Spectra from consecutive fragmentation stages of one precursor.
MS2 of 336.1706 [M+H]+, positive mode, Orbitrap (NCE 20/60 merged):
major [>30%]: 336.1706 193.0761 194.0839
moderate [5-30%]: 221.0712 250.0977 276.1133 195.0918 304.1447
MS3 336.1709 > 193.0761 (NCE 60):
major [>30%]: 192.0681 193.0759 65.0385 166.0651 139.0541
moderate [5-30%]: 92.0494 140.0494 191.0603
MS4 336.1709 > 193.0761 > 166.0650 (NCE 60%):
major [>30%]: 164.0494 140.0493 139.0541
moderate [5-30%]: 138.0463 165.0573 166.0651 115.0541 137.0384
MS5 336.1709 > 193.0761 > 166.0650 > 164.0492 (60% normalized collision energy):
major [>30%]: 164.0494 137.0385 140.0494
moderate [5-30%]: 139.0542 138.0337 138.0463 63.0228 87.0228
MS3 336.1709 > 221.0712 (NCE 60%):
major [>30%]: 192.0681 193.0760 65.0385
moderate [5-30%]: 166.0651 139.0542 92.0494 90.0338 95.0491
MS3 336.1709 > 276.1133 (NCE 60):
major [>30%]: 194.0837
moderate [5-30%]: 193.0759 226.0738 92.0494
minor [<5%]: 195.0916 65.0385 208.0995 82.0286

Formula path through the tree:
C20H22N3O2+ -(C7H13NO2)-> C13H9N2+ -(CHN)-> C12H8N+ -(H2)-> C12H6N+
C20H22N3O2+ -(C6H13NO)-> C14H9N2O+
C20H22N3O2+ -(C3H8O)-> C17H14N3O+
Which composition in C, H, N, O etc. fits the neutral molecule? C20H21N3O2
Which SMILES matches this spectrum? c1cc(-n2cnc3ccccc32)ccc1C(=O)N1CCCC(OC)C1
